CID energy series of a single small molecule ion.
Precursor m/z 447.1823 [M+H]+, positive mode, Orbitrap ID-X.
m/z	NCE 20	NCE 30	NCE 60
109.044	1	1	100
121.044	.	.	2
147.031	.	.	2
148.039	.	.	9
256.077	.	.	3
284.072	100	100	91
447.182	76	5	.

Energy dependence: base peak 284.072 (C16H11FNO3+) at low CE -> 109.044 (C7H6F+) at high CE.
fragments: 284.072 C16H11FNO3+, 109.044 C7H6F+
formula: C25H23FN4O3
smiles: O=C(c1ccc2c(c1)N(Cc1ccc(F)cc1)C(=O)CO2)N1CCN(c2ccccn2)CC1
name: 4-[(4-FLUOROPHENYL)METHYL]-6-[4-(PYRIDIN-2-YL)PIPERAZINE-1-CARBONYL]-3,4-DIHYDRO-2H-1,4-BENZOXAZIN-3-ONE
